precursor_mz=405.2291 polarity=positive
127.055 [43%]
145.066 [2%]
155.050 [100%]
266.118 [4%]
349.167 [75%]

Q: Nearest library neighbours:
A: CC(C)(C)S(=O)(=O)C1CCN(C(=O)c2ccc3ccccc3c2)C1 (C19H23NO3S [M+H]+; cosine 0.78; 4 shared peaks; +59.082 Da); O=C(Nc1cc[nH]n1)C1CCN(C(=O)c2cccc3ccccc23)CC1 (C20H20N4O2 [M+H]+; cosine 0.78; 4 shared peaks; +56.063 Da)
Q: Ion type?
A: [M+H]+
Q: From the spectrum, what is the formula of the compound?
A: C24H28N4O2
Q: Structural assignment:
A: c1ccc(C(=O)N2CCC(C(=O)Nc3ccn(C(C)(C)C)n3)CC2)c2ccccc12
Q: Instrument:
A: Bruker timsTOF Pro 2
Q: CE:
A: 20/40/60 eV combined
Q: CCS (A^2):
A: 198.3
